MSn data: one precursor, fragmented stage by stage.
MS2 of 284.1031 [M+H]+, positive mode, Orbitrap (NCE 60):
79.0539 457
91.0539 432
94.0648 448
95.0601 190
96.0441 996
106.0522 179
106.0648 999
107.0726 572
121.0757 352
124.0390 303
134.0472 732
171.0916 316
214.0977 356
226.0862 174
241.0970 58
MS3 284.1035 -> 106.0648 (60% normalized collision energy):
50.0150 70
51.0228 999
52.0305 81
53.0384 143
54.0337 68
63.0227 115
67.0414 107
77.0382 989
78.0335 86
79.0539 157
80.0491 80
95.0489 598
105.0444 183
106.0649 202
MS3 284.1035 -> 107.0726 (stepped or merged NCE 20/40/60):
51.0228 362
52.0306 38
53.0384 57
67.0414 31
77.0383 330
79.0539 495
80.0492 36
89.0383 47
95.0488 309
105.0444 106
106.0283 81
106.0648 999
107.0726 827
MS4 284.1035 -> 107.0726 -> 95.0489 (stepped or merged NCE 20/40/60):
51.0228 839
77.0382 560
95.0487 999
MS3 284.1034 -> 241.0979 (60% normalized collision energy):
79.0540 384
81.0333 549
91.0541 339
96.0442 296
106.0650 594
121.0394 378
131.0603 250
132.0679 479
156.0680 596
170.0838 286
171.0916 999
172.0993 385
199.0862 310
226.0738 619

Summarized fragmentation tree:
C15H14N3O3+ -(CHNO)-> C14H13N2O2+
Chemical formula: C15H13N3O3
Give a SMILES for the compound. Cc1ccc(-n2c(-c3ccc(O)cc3O)n[nH]c2=O)cc1
